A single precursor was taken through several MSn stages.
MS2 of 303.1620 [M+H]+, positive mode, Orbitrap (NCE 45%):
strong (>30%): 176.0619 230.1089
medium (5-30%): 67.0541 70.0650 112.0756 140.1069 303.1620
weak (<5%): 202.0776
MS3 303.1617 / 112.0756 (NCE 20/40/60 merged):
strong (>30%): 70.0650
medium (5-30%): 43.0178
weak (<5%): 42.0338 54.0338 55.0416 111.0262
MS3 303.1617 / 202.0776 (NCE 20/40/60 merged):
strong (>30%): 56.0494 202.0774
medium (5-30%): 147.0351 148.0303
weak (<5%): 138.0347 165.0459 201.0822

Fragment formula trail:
C16H20FN4O+, minus C10H10FN3 gives C6H10NO+
C16H20FN4O+, minus C5H11NO gives C11H9FN3+
1. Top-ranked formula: C16H19FN4O
2. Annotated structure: CC(=O)N(C)C1CCN(c2ncnc3cc(F)ccc23)CC1
